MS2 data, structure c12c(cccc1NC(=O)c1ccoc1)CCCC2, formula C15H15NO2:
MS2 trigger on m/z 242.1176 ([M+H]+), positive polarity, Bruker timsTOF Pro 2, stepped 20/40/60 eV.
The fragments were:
91.0546=0.05 = C7H7+
95.0132=1.00 = C5H3O2+
132.0449=0.03 = C8H6NO+
146.0968=0.10 = C10H12N+
174.0918=0.10 = C11H12NO+
224.1073=0.04 = C15H14NO+
242.1180=0.81 = C15H16NO2+
Collision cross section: 154.4
